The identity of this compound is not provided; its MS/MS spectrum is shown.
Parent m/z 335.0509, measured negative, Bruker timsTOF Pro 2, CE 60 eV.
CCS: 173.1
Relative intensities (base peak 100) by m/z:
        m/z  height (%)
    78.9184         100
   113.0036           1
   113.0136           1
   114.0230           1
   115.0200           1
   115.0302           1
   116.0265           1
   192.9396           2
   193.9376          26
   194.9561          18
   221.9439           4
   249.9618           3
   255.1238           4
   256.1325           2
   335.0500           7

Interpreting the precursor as [M-H]- gives M = 335.0509 + 1.0073, i.e. 336.0582 Da.
Elemental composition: C14H17BrN4O, -1.2 ppm, RDBE 8.
Fragment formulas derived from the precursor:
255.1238 C14H15N4O-, loss of hydrogen bromide (BrH)
221.9439 C8H3BrN2O-, loss of C6H13N2
194.9561 C7H4BrN2-, loss of C7H12N2O
78.9184 Br-, loss of C14H16N4O; bromide
Bond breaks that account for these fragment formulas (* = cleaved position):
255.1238 *c1ccc2[nH]nc(C(=O)N3CC(C)NC(C)C3)c2c1
221.9439 *C(=O)c1n[nH]c2ccc(Br)cc12
194.9561 *c1n[nH]c2ccc(Br)cc12
Output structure CC1CN(C(=O)c2n[nH]c3ccc(Br)cc23)CC(C)N1, formula C14H17BrN4O.
